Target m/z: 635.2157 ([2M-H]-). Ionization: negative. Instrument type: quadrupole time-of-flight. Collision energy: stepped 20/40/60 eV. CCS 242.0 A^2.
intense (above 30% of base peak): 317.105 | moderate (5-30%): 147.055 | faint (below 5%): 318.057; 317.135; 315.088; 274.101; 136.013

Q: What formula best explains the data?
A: C18H14N4O2
Q: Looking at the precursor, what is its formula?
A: C36H27N8O4-
Q: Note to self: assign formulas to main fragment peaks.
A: 317.105 C18H13N4O2-; 147.055 C8H7N2O-
Q: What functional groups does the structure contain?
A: amide; benzene ring; pyridine; imidazole
Q: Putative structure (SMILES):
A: c1cc2[nH]c(=O)n(C)c2cc1C(=O)Nc1cnc2ccccc2c1
